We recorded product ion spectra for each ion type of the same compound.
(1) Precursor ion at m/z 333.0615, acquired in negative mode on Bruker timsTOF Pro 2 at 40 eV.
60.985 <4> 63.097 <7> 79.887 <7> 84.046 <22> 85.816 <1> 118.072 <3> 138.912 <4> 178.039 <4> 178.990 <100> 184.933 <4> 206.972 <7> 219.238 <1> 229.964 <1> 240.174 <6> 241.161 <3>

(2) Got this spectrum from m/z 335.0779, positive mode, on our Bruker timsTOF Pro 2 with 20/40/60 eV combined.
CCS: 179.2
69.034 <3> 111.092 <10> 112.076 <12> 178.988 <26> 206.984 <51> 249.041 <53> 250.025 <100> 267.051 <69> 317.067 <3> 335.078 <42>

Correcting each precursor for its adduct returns 334.0688 from 333.0615 as [M-H]-, 334.0706 from 335.0779 as [M+H]+.
Formula: C14H14ClF3N2O2
Fragments: from the [M+H]+ precursor, 267.051 C10H11ClF3N2O+, 250.025 C10H8ClF3NO+, 249.041 C10H9ClF3N2+, 206.984 C8H3ClF3O+, 178.988 C7H3ClF3+
Smiles: O=C(NCCNC(=O)C1CC1)c1cc(Cl)cc(C(F)(F)F)c1
